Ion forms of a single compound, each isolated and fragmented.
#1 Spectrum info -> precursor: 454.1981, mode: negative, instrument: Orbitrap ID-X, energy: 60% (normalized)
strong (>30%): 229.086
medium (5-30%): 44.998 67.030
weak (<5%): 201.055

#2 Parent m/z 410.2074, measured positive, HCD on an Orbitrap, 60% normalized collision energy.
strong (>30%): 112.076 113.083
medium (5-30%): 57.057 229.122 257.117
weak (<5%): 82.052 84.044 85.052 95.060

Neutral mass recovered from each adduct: 409.1999 from 454.1981 as [M+HCOO]-, 409.2001 from 410.2074 as [M+H]+.
- So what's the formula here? C23H27N3O4
- Peak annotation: from the [M+HCOO]- precursor, 229.086 C14H13O3-; 201.055 C12H9O3-; 67.030 C3H3N2-
- Top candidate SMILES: C(CCNC(=O)C(C)Oc1ccc2c3c(c(=O)oc2c1C)CCCC3)n1ccnc1
